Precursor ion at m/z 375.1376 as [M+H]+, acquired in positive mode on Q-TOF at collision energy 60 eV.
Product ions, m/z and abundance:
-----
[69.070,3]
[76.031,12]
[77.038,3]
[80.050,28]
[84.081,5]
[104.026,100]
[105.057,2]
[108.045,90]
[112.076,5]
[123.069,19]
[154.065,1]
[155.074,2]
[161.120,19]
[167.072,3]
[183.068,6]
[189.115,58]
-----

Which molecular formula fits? C19H22N2O4S. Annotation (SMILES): COc1ccccc1NS(=O)(=O)c1ccc(C(=O)N2CCCCC2)cc1.
